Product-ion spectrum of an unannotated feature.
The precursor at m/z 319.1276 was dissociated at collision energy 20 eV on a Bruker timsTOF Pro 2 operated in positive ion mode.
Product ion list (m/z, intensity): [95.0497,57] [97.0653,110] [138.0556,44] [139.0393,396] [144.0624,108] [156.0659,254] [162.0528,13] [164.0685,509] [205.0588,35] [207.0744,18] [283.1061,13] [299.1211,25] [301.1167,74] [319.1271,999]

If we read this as [M+H]+, the neutral should be 319.1276 - 1.0073 = 318.1203 Da.
58 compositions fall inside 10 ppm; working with C14H17F3N2O3 (+3.8 ppm; RDBE 6).
Identify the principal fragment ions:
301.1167 C14H16F3N2O2+, loss of water (H2O)
205.0588 C8H8F3N2O+, loss of C6H10O2
164.0685 C7H9F3N+, loss of C7H9NO3
156.0659 C7H10NO3+, loss of C7H8F3N
144.0624 C7H8F2N+, loss of C7H10FNO3
139.0393 C7H7O3+, loss of C7H11F3N2
97.0653 C6H9O+, loss of C8H9F3N2O2
Cleavage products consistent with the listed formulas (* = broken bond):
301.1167 *Cc1cc(C)c(C(=O)NCC23CNCC2(C(F)(F)F)C3)o1
205.0588 *C(=O)NCC12CNCC1(C(F)(F)F)C2
164.0685 *CC12CNCC1(C(F)(F)F)C2
156.0659 *NC(=O)c1oc(CO)cc1C
Note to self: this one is FC(F)(F)C12CNCC1(CNC(=O)c1oc(CO)cc1C)C2, C14H17F3N2O3.
